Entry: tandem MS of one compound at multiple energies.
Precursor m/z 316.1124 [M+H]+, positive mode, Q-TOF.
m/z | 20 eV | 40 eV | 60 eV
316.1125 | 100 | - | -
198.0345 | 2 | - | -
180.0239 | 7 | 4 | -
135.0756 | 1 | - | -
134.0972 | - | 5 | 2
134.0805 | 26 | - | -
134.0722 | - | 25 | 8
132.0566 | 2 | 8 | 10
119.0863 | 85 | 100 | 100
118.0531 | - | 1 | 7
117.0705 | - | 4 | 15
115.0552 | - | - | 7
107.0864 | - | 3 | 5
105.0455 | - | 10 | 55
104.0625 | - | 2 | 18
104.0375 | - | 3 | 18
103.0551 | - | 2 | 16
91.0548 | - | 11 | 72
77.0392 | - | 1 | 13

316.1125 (C16H18N3O2S+) is most intense at low collision energy but is overtaken by 119.0863 (C9H11+) at high collision energy.
Product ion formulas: 134.0722 C7H8N3+; 132.0566 C7H6N3+; 119.0863 C9H11+; 117.0705 C9H9+; 105.0455 C6H5N2+; 104.0625 C8H8+; 104.0375 C6H4N2+; 103.0551 C8H7+. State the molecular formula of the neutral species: C16H17N3O2S. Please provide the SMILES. N(Cc1cncc(C#N)c1)S(=O)(=O)Cc1ccc(C)c(C)c1.
